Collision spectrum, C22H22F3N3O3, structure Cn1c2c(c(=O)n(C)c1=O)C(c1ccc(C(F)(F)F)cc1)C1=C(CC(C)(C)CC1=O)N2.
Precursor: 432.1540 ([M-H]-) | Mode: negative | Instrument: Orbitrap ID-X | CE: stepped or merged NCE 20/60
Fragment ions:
masses = [432.1540, 375.1331, 347.1380, 336.1221, 318.1113, 286.1198, 271.0962, 270.0882, 268.1090, 229.0982, 204.0774, 192.0774, 189.0163, 145.0265]
heights = [100, 2, 5, 4, 6, 38, 2, 16, 11, 3, 6, 3, 4, 81]
